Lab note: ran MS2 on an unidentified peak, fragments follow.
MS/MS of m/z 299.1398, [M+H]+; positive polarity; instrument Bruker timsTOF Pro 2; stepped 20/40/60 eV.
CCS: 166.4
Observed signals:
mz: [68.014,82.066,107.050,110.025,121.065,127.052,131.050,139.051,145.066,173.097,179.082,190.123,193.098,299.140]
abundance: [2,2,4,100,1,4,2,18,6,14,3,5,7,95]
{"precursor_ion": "C17H19N2O3+", "fragments": "193.098 C10H13N2O2+; 190.123 C12H16NO+; 173.097 C12H13O+; 145.066 C10H9O+; 139.051 C6H7N2O2+; 127.052 C5H7N2O2+; 110.025 C5H4NO2+; 107.050 C7H7O+", "formula": "C17H18N2O3", "smiles": "Cc1ocnc1C(=O)N1CCC2(CCc3ccccc3O2)C1"}
